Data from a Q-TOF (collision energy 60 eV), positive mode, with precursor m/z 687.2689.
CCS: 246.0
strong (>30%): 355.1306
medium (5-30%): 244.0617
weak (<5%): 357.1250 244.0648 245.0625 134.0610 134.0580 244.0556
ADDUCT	[2M+Na]+
FORMULA	C14H24N2O5S
SMILES	CCS(=O)(=O)N1CCC(C(=O)NC2CCCC2C(=O)O)CC1
